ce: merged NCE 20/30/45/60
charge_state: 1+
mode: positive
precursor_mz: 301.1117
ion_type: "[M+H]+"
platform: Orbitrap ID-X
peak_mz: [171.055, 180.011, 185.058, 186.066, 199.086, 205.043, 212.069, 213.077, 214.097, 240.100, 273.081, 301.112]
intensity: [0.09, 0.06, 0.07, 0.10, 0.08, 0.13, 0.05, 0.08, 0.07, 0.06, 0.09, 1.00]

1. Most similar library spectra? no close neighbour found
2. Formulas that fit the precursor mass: C15H16N4OS (-0.2 ppm), C10H20O10 (-4.1 ppm), C10H11F3N8 (-4.8 ppm); 22 CHNOPSFCl formulas within 5 ppm
3. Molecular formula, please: C15H16N4OS
4. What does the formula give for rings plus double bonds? 10
5. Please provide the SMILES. CCOc1ccc(-c2ccc3nnc(SCC)n3n2)cc1
